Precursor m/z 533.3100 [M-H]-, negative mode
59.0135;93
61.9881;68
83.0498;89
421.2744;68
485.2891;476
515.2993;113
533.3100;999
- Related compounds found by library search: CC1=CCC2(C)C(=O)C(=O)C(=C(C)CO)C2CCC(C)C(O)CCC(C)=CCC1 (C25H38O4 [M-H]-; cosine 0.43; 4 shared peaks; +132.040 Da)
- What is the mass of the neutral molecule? 534.3193
- Identify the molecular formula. C30H46O8
- Annotate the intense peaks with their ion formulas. 515.2993 C30H43O7-; 485.2891 C29H41O6-; 421.2744 C28H37O3-; 83.0498 C5H7O-; 59.0135 C2H3O2-
- So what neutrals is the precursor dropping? H2O (water) to 515.2993
- Structure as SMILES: CC1(CO)CC(O)C2(C(=O)O)CCC34CC3(C=CC3C5(C)C(O)C(O)C(O)C(C)(CO)C5CCC34C)C2C1
- Instrument: Orbitrap ID-X
- Which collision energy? merged NCE 20/45/60
